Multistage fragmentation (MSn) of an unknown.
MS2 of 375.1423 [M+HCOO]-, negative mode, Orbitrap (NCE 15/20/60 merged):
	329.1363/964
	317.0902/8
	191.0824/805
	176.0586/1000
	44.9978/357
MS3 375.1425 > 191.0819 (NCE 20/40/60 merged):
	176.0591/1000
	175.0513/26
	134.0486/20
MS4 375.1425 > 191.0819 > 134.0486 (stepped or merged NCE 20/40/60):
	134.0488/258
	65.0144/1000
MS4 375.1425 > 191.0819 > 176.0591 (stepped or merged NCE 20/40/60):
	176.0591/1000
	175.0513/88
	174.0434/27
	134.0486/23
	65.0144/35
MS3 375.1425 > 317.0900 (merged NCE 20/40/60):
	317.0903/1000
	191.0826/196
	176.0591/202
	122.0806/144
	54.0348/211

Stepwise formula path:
C16H19N6O5- -(C6H8N4O3)-> C10H11N2O2- -(C3H5O)-> C7H6N2O-
C16H19N6O5- -(C6H8N4O3)-> C10H11N2O2- -(CH3)-> C9H8N2O2-
C16H19N6O5- -(C2H6N2)-> C14H13N4O5-
Formula	C15H18N6O3
Smiles	COc1cc2c(cc1NC(=O)NCc1cnn(C)n1)NC(=O)CC2
